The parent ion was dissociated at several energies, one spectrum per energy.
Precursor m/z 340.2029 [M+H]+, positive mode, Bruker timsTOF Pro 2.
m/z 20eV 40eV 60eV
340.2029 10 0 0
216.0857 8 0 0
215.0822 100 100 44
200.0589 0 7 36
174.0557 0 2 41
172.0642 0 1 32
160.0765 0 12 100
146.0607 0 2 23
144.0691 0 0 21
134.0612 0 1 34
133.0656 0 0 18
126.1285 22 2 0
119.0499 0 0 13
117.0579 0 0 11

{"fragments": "215.0822 C12H11N2O2+, 200.0589 C11H8N2O2+, 172.0642 C10H8N2O+, 144.0691 C9H8N2+, 133.0656 C9H9O+, 126.1285 C8H16N+, 119.0499 C8H7O+, 117.0579 C8H7N+", "formula": "C20H25N3O2", "name": "N-cyclopentyl-N-cyclopropyl-2-(3-methoxyphenyl)-5-methyl-1H-imidazole-4-carboxamide", "smiles": "Cc1[nH]c(-c2cccc(OC)c2)nc1C(=O)N(C1CCCC1)C1CC1"}
